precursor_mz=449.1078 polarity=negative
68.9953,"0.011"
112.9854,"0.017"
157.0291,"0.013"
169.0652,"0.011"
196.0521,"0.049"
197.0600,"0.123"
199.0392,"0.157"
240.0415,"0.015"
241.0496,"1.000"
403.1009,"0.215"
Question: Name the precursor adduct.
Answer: [M+HCOO]-
Question: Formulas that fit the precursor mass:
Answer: C18H22F2O6S (-2.3 ppm), C20H20O9 (-2.8 ppm), C11H22FN4O9P (-3.1 ppm), C16H17ClN8O3 (-4.0 ppm); 99 CHNOPSFCl formulas within 5 ppm
Question: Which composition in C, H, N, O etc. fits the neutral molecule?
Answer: C20H20O9
Question: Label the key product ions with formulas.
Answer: 403.1009 C20H19O9-, 241.0496 C14H9O4-, 197.0600 C13H9O2-, 196.0521 C13H8O2-
Question: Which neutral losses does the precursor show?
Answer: CH2O2 (formic acid from the adduct) to 403.1009
Question: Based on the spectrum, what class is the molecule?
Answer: 2-arylbenzofuran flavonoids
Question: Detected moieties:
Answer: phenol; alcohol; glycoside; benzene ring; furan
Question: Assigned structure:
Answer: c1(O)ccc2cc(-c3cc(O)cc(OC4OC(CO)C(O)C(O)C4O)c3)oc2c1
Question: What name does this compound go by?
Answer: MMGP
Question: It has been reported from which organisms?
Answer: Morus alba, Morus insignis
Question: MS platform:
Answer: Orbitrap ID-X
Question: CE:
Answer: stepped or merged NCE 15/20/60
